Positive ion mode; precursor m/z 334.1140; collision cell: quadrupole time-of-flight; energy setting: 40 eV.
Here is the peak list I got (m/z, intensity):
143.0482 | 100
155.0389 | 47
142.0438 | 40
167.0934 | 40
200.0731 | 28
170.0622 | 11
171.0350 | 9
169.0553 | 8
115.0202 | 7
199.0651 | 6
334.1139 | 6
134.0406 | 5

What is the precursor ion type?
[M+H]+
Neutral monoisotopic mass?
333.1060
Can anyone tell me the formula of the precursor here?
C15H17FN5OS+
Which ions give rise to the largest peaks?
200.0731 C7H12N4OS+, 199.0651 C7H11N4OS+, 167.0934 C7H11N4O+, 155.0389 C5H7N4S+, 134.0406 C8H5FN+
Calculated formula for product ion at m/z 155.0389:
C5H7N4S+
What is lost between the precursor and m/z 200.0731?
C8H5FN
Suggest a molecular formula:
C15H16FN5OS
Determine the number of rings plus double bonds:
10
Notes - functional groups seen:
aniline nitrogen; nitrile; thioether; benzene ring; morpholine; aryl fluoride
Assigned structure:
N1(c2nnc(SCc3cc(C#N)ccc3F)n2C)CCOCC1
